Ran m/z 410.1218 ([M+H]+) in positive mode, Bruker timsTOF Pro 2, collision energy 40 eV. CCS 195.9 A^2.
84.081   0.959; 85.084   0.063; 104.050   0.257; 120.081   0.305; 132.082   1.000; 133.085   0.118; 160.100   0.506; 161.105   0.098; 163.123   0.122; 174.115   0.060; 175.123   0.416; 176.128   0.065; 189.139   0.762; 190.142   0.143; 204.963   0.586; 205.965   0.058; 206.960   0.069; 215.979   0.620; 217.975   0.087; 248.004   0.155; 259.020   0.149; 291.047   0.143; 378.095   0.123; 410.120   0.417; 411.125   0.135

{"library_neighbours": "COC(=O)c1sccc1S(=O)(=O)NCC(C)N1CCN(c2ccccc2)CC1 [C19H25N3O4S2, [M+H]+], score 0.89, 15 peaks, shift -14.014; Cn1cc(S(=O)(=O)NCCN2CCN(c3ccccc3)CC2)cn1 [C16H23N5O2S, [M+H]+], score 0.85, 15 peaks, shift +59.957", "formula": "C18H23N3O4S2", "fragments": "189.139 C12H17N2+, 132.082 C9H10N+, 84.081 C5H10N+", "smiles": "c1ccccc1N1CCN(CCNS(=O)(=O)c2ccsc2C(=O)OC)CC1", "name": "methyl 3-{[2-(4-phenylpiperazin-1-yl)ethyl]sulfamoyl}thiophene-2-carboxylate"}
